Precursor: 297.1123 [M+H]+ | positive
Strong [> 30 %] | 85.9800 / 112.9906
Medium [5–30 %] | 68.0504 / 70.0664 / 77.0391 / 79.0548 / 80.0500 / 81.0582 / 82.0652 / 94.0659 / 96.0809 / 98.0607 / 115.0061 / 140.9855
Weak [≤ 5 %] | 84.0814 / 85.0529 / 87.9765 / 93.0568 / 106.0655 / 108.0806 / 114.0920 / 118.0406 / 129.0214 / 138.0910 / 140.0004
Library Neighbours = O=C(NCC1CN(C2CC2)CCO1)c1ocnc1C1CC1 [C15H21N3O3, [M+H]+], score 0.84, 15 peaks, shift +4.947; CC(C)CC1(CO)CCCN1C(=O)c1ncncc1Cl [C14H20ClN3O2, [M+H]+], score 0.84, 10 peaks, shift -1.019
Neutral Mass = 296.1040
Formula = C13H17ClN4O2
Fragments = 112.9906 C4H2ClN2+, 80.0500 C5H6N+, 77.0391 C6H5+
Smiles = O=C(NCC1CN(C2CC2)CCO1)c1ncncc1Cl
Instrument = Bruker timsTOF Pro 2
Collision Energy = 60 eV
Ccs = 171.1
